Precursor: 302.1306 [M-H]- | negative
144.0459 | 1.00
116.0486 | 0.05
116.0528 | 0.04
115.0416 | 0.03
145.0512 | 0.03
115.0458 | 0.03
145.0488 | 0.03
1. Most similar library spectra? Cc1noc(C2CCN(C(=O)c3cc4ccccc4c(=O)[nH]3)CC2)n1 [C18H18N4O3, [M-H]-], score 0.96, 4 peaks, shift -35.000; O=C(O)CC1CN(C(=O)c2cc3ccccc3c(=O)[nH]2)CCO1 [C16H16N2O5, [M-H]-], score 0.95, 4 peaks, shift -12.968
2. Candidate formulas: C16H18FN3O2 (-1.4 ppm), C11H21N5O3S (+4.5 ppm), C13H19F2N3O3 (-5.2 ppm), C15H23ClFNO2 (-7.5 ppm); 28 CHNOPSFCl formulas within 10 ppm
3. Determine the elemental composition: C16H18FN3O2
4. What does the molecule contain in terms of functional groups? amide; secondary amine; benzene ring; pyridine; pyrrolidine
5. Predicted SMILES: CNCC1CC(F)CN1C(=O)c1cc2ccccc2c(=O)[nH]1
6. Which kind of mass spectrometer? Bruker timsTOF Pro 2
7. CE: 60 eV
8. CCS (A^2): 169.3
